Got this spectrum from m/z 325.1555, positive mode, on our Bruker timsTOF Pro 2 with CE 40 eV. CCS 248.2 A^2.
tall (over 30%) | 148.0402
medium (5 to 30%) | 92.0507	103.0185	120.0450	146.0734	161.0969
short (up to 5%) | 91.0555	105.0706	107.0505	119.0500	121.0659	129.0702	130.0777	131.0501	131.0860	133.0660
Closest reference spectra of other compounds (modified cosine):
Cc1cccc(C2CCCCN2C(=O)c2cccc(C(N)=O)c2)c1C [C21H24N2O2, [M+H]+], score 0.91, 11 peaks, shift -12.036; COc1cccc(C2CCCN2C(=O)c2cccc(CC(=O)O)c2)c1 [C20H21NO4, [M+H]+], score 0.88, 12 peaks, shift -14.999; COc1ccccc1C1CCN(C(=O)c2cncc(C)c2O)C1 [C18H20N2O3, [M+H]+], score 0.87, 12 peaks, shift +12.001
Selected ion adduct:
[M+H]+
Possible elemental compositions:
C19H20N2O3 (+2.6 ppm), C18H25ClO3 (-3.1 ppm), C15H26ClFO4 (-6.6 ppm); 43 CHNOPSFCl formulas within 10 ppm
Formula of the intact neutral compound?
C19H20N2O3
Ion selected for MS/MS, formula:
C19H21N2O3+
Are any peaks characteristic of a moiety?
91.0555 = benzyl/tropylium
Predicted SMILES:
COc1ccccc1C1CCCN1C(=O)c1cccc(C(N)=O)c1
